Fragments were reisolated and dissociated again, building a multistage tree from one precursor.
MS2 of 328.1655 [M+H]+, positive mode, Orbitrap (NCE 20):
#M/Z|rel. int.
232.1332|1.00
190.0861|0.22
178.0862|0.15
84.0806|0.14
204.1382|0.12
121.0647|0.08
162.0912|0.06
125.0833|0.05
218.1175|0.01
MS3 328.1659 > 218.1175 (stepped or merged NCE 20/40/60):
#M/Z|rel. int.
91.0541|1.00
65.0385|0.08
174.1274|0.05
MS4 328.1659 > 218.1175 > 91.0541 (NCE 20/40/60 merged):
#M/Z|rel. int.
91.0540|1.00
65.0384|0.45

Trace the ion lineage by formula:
C18H22N3O3+ -(C5H6N2O)-> C13H16NO2+ -(C6H9NO2)-> C7H7+
{"formula": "C18H21N3O3", "smiles": "Cc1ccccc1OCC(=O)N1CCC(Oc2cccnn2)CC1"}
